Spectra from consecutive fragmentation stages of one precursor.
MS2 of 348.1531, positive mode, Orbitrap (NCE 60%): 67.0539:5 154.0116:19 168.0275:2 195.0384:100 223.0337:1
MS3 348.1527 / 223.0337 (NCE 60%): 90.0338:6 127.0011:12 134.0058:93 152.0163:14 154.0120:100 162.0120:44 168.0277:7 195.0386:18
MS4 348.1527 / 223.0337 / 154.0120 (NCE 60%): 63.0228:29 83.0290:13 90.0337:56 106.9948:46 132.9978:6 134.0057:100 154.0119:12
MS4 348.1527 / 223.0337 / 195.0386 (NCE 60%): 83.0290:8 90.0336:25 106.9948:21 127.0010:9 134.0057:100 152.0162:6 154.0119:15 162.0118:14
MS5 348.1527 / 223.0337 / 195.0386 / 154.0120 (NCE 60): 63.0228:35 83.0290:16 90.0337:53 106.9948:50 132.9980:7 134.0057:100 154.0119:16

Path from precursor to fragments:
C18H23FN3OS+, minus C8H15N gives C10H8FN2OS+, minus C3H3NO gives C7H5FNS+
C18H23FN3OS+, minus C8H15N gives C10H8FN2OS+, minus CO gives C9H8FN2S+, minus C2H3N gives C7H5FNS+
1. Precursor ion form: [M+H]+
2. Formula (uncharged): C18H22FN3OS
3. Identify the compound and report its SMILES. CN(CC(=O)NCCC1=CCCCC1)c1nc2c(F)cccc2s1
